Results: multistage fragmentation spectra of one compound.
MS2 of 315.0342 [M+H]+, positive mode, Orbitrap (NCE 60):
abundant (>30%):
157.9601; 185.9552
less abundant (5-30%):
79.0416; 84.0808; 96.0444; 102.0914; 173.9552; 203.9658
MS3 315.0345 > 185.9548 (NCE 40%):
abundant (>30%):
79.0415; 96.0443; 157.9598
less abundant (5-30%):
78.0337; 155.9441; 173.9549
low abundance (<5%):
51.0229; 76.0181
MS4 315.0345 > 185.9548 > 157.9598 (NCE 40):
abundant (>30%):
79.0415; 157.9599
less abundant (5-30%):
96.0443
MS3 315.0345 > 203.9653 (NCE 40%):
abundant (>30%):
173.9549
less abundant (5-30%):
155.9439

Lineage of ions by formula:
C12H16BrN2O3+ -(C6H11NO2)-> C6H5BrNO+ -(CO)-> C5H5BrN+
Best-fit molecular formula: C12H15BrN2O3
SMILES: CCC1(O)CN(C(=O)Cn2cc(Br)ccc2=O)C1
Name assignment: 5-bromo-1-[2-(3-ethyl-3-hydroxyazetidin-1-yl)-2-oxoethyl]-1,2-dihydropyridin-2-one
